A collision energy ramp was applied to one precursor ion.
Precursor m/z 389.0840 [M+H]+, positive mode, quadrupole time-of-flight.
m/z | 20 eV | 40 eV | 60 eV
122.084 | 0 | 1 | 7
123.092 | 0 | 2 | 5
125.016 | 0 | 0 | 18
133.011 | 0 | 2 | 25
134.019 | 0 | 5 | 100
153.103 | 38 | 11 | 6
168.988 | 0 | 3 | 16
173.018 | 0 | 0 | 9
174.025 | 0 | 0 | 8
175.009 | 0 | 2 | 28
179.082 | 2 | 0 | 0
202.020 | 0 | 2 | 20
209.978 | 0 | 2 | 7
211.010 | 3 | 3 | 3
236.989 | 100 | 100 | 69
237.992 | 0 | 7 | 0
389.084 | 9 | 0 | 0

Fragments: 236.989 C10H6ClN2OS+; 153.103 C8H13N2O+; 125.016 C5H5N2S+
Formula: C18H17ClN4O2S
Smiles: c1cnn(C)c1C1OCCC1C(=O)Nc1nc(-c2ccc(Cl)cc2)cs1
